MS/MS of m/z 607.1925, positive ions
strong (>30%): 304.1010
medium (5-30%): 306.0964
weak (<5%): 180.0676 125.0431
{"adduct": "[2M+H]+", "neutral_mass": "303.0929", "formula": "C16H17NO3S", "fragments": "304.1010 C16H18NO3S+", "groups": "carboxylic acid; amide; benzene ring; thiophene", "smiles": "CC(Cc1ccsc1)N(C)C(=O)c1cccc(C(=O)O)c1", "instrument": "Bruker timsTOF Pro 2", "collision_energy": "20 eV", "ccs": "231.7"}
